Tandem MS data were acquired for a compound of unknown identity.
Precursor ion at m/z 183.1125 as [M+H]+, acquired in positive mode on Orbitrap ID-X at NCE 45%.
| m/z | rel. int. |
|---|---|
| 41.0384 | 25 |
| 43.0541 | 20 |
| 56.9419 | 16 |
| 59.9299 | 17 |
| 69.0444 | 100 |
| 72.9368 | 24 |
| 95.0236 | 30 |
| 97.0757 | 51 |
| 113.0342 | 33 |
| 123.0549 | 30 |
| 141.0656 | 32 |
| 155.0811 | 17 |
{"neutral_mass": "182.1055", "precursor_ion": "C9H15N2O2+", "fragments": "123.0549 C6H7N2O+, 113.0342 C4H5N2O2+, 95.0236 C4H3N2O+, 69.0444 C3H5N2+, 41.0384 C3H5+", "formula": "C9H14N2O2", "rdbe": "4", "groups": "carboxylic acid, pyrazole", "smiles": "Cc1nn(C(C)(C)C)cc1C(=O)O"}
